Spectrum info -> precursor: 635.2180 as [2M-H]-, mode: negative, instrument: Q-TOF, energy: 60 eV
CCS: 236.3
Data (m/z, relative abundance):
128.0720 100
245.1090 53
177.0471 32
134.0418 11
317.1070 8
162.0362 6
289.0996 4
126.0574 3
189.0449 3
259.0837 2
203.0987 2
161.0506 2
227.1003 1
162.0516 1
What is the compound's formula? C15H15FN4O3
Structure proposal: CC1(C(=O)O)CCN(C(=O)c2cn(-c3ccc(F)cc3)nn2)C1
